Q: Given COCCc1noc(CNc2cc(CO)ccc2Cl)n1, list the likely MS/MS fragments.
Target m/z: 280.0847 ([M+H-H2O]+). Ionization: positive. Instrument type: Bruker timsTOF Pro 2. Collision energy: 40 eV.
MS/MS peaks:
154.043 999
127.050 218
91.055 106
97.040 78
125.016 28
CCS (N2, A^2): 158.3
